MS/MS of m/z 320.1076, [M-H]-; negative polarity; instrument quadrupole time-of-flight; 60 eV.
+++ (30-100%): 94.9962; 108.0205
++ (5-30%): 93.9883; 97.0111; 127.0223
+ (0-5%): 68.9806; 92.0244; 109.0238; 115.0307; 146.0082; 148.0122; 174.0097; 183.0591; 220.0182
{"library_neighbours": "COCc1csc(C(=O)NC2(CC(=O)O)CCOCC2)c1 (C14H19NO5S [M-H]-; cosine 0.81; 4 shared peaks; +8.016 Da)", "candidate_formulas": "C15H19N3O3S (+0.5 ppm), C12H23ClF3NOS (+2.4 ppm), C13H18F3N3OS (+8.1 ppm); 52 CHNOPSFCl formulas within 10 ppm", "formula": "C15H19N3O3S", "groups": "amide; methoxy; thiophene; pyrazole", "smiles": "O1CCCC1Cn1cc(NC(=O)c2sccc2COC)cn1"}
